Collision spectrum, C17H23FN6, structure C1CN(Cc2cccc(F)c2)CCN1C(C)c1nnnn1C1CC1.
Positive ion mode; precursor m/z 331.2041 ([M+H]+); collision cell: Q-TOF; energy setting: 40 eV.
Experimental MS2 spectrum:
Dominant (> 30 %) at m/z 109.046 [C7H6F+]; 164.088 [C10H11FN+]; 221.145 [C13H18FN2+].
Intermediate (5–30 %) at m/z 84.082 [C5H10N+]; 112.100 [C6H12N2+].
Minor (≤ 5 %) at m/z 97.077 [C5H9N2+]; 135.061 [C9H8F+]; 178.104 [C11H13FN+]; 206.122 [C12H15FN2+].
CCS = 175.7
